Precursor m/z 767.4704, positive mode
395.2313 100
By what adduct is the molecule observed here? [2M+Na]+. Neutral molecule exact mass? 372.2413. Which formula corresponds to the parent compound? C22H32N2O3. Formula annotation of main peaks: 395.2313 C22H32N2NaO3+. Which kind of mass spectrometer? Bruker timsTOF Pro 2. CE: 40 eV. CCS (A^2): 289.0.
